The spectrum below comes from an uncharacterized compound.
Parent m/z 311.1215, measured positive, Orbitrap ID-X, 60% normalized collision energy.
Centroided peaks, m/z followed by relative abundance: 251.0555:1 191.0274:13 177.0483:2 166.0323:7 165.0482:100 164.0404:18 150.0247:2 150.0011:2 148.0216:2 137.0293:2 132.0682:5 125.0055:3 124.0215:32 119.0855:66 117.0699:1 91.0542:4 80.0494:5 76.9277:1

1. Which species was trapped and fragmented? [M+H]+
2. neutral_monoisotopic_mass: 310.1140
3. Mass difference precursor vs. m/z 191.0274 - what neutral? C9H12
4. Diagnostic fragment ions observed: 91.0542 = benzyl/tropylium
5. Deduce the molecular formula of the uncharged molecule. C18H18N2OS
6. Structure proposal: C(C(=O)Nc1ccc2sc(C)nc2c1)c1ccc(C)cc1C
